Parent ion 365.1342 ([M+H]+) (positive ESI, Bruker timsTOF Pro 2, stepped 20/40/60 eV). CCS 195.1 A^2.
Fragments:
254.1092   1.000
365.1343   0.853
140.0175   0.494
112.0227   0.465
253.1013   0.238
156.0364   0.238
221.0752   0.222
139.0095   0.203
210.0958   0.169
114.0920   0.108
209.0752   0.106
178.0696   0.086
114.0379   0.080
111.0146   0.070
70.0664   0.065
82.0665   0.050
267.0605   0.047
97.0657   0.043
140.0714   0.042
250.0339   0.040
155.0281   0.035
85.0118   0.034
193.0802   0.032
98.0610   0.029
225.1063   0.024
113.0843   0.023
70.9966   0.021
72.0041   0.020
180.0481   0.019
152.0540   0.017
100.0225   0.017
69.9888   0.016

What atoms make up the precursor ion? C18H22FN2O3S+. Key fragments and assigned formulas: 114.0920 C6H12NO+; 82.0665 C5H8N+; 70.0664 C4H8N+. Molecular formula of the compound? C18H21FN2O3S. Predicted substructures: amide, methoxy, benzene ring, thiazole, aryl fluoride. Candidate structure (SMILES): COCC(NC(=O)c1sc(COc2ccc(F)cc2)nc1C)C1CC1.
